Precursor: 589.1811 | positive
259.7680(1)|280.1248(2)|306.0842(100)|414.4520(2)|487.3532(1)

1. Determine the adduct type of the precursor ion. [2M+Na]+
2. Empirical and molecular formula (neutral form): C15H13N3O3
3. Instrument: Bruker timsTOF Pro 2
4. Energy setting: 40 eV
5. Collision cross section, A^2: 223.6
